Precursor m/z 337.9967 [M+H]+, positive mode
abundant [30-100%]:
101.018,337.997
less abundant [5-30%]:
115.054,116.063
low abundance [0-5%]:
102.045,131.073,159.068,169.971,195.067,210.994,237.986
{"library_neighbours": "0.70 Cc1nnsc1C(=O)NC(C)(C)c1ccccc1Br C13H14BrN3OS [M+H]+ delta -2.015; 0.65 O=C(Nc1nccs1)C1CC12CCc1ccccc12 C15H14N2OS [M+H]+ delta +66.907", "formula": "C13H12BrN3OS", "fragments": "237.986 C10H9BrNO+; 116.063 C9H8+; 115.054 C9H7+; 101.018 C3H5N2S+", "smiles": "Cc1nnsc1C(=O)NC1(c2cccc(Br)c2)CC1", "name": "N-[1-(3-bromophenyl)cyclopropyl]-4-methyl-1,2,3-thiadiazole-5-carboxamide", "instrument": "Bruker timsTOF Pro 2", "collision_energy": "20/40/60 eV combined", "ccs": "240.4"}
